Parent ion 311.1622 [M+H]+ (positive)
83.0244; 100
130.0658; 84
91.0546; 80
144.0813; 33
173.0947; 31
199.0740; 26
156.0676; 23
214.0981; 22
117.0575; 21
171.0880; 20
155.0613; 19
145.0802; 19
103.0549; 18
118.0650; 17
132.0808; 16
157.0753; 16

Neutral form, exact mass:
310.1542
Assigned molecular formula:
C16H18N6O
Structure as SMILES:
Cc1ccccc1-c1cc(NC(=O)Nc2cnn(C)c2)n(C)n1
Instrument:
Bruker timsTOF Pro 2
CE:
60 eV
Collision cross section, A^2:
180.2
